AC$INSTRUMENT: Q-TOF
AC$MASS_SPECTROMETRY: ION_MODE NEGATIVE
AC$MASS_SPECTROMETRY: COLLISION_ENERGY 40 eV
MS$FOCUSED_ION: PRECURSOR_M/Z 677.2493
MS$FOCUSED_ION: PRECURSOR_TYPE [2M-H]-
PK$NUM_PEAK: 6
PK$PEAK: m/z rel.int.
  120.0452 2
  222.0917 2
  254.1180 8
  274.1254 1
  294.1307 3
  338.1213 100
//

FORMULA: C17H19F2NO4
FRAGMENTS: 338.1213 C17H18F2NO4-, 254.1180 C16H16NO2-
SMILES: COc1cc(C(=O)O)ccc1CCNC(=O)C1CC2(C1)CC2(F)F
